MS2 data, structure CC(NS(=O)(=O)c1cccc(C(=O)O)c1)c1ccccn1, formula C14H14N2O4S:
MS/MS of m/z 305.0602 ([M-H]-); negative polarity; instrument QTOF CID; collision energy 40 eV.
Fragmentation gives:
63.964 17 O2S-
79.982 100 H2NO2S-
121.077 10 C7H9N2-
140.999 6
155.002 28
156.013 19 C6H6NO2S-
156.026 4
185.040 55 C7H9N2O2S-
Collision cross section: 163.8
